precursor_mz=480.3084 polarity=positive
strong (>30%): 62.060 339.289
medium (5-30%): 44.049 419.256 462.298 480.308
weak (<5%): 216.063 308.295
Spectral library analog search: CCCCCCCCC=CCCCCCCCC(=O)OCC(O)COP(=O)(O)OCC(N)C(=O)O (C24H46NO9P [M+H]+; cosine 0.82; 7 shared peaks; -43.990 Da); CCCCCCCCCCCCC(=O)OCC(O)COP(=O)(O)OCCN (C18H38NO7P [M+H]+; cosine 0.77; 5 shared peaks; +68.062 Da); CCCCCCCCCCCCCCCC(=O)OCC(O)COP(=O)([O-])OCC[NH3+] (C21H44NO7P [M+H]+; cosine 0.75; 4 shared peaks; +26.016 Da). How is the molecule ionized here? [M+H]+. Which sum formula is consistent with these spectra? C23H46NO7P. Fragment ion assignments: 339.289 C21H39O3+; 62.060 C2H8NO+; 44.049 C2H6N+. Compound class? Lipids and lipid-like molecules > Glycerophospholipids. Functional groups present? ester; alcohol; primary amine; phosphate; long alkyl chain. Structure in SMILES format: CCCCCCCCC=CCCCCCCCC(=O)OCC(O)COP(=O)(O)OCCN. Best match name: LPE 18:1. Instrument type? Orbitrap ID-X. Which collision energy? NCE 15%.
